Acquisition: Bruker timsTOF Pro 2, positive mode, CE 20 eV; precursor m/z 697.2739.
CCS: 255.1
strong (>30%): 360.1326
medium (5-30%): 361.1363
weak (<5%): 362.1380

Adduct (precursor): [2M+Na]+. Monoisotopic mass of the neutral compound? 337.1426. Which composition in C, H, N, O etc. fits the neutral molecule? C19H19N3O3. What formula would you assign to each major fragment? 360.1326 C19H19N3NaO3+.
